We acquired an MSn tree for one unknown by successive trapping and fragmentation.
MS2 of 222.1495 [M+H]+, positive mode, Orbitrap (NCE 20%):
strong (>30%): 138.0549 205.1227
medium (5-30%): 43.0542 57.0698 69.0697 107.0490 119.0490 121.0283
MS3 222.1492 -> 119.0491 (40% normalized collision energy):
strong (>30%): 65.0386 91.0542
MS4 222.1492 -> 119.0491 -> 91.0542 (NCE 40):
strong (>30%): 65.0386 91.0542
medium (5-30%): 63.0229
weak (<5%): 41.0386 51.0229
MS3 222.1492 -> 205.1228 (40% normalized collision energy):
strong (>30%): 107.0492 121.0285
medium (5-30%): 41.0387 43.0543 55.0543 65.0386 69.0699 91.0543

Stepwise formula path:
C13H20NO2+ -(C5H13NO)-> C8H7O+ -(CO)-> C7H7+
C13H20NO2+ -(H3N)-> C13H17O2+
{"formula": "C13H19NO2", "name": "exalamide", "smiles": "CCCCCCOc1ccccc1C(N)=O"}
